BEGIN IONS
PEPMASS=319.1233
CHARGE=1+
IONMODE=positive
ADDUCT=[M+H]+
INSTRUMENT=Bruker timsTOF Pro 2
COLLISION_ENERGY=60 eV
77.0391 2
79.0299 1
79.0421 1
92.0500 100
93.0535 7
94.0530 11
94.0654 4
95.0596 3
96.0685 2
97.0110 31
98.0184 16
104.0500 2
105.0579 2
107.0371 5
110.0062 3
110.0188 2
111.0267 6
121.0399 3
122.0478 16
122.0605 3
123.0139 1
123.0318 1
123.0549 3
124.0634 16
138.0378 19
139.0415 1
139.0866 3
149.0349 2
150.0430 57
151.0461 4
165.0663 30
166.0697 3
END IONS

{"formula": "C15H18N4O2S", "name": "3-[(4-cyclopropyl-1,3-thiazol-2-yl)methyl]-1-(3-methoxy-6-methylpyridin-2-yl)urea", "smiles": "c1cc(C)nc(NC(=O)NCc2nc(C3CC3)cs2)c1OC"}
